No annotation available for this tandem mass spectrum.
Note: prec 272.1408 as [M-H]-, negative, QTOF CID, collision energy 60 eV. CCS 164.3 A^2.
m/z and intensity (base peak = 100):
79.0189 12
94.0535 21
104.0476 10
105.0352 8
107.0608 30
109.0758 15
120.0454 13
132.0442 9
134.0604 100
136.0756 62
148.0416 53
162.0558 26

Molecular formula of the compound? C15H19N3O2. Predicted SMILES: O=C(Cc1c(C)n[nH]c1C)Nc1cc(O)c(C)cc1C.
